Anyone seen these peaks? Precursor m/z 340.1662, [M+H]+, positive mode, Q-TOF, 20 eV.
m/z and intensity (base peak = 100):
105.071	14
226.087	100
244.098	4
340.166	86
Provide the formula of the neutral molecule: C19H21N3O3. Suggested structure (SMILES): c1(C)cccc(Cn2cccc(C(=O)N3CCC(C(N)=O)C3)c2=O)c1. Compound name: 1-{1-[(3-methylphenyl)methyl]-2-oxo-1,2-dihydropyridine-3-carbonyl}pyrrolidine-3-carboxamide.
